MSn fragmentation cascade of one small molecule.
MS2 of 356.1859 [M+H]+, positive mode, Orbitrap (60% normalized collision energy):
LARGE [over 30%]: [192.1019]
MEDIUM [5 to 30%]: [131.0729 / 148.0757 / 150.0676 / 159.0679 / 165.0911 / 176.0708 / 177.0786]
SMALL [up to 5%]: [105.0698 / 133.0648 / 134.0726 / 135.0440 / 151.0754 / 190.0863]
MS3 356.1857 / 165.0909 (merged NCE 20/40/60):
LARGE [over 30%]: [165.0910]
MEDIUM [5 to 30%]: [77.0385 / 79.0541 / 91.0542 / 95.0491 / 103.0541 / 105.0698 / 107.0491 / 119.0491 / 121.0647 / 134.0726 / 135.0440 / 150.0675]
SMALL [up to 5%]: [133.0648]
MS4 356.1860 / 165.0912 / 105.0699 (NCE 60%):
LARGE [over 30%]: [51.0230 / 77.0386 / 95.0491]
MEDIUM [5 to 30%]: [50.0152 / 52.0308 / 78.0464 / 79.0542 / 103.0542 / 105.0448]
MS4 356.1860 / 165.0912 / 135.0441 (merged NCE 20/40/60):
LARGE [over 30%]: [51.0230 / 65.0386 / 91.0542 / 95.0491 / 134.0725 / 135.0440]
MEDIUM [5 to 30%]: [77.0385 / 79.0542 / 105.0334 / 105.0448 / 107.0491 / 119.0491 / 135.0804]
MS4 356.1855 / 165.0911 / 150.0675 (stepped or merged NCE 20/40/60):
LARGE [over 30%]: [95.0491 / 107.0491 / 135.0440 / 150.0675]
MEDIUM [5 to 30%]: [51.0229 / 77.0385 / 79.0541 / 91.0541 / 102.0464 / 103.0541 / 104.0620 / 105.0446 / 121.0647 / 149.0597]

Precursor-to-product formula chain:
C21H26NO4+, minus C11H13NO2 gives C10H13O2+, minus C2H4O2 gives C8H9+
C21H26NO4+, minus C11H13NO2 gives C10H13O2+, minus C2H6 gives C8H7O2+
C21H26NO4+, minus C11H13NO2 gives C10H13O2+, minus CH3 gives C9H10O2+
Suggest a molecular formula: C21H25NO4
Chemical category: Protoberberine alkaloids and derivatives
Molecular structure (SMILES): COc1cc2c(cc1OC)C1Cc3ccc(OC)c(OC)c3CN1CC2
Which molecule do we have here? Rotundine
